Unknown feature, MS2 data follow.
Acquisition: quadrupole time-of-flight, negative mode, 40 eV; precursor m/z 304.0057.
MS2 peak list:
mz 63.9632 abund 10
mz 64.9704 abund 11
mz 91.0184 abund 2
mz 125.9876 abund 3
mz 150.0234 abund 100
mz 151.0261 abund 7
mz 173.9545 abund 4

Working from [M-H]-: M = 304.0057 + 1.0073 = 305.0130 Da.
Taking C11H12ClNO5S from the 66 candidates at 10 ppm (+1.7 ppm error, RDBE 6).
Diagnostic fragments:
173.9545 C6H3ClO2S-, loss of C5H8NO3
150.0234 C4H8NO3S-, loss of C7H3ClO2
64.9704 HO2S-, loss of C11H10ClNO3
63.9632 O2S-, loss of C11H11ClNO3
Structural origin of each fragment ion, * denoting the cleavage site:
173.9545 *c1ccc(Cl)c(S(*)(=O)=O)c1
150.0234 *S(=O)(=O)N1CCOCC1
In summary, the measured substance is O=C(O)c1ccc(Cl)c(S(=O)(=O)N2CCOCC2)c1, of composition C11H12ClNO5S.
